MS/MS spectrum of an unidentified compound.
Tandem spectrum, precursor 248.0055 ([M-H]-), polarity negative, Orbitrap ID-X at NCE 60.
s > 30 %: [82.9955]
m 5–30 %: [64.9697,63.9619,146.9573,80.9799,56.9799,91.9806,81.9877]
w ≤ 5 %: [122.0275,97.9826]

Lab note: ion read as [M-H]-, so M = 248.0055 + 1.0073 = 249.0128 Da.
Neutral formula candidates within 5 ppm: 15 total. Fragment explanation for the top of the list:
C8H11NO4S2 -0.7 ppm, 100%
C5H9F2NO6S +3.7 ppm, 95%
C7H9FN3O2PS -3.8 ppm, 94%
The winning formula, C8H11NO4S2, shows a -0.7 ppm deviation and RDBE 4.
Main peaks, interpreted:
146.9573 C4H3O2S2-, loss of C4H7NO2
91.9806 CH2NO2S-, loss of C7H8O2S
82.9955 C4H3S-, loss of C4H7NO4S
81.9877 C4H2S-, loss of C4H8NO4S
80.9799 C4HS-, loss of C4H9NO4S
64.9697 HO2S-, loss of C8H9NO2S
63.9619 O2S-, loss of C8H10NO2S
The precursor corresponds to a C8H11NO4S2 species with structure S(=O)(=O)(c1csc(C(=O)O)c1)N(C)CC.
